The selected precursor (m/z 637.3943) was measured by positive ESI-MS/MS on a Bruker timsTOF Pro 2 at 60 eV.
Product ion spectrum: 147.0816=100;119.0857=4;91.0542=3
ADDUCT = [2M+H]+
FORMULA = C18H26N2O3
DIAGNOSTIC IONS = 91.0542 = benzyl/tropylium
RDBE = 7
SMILES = CCOC(=O)N1CCC(NC(=O)c2ccc(C(C)C)cc2)CC1
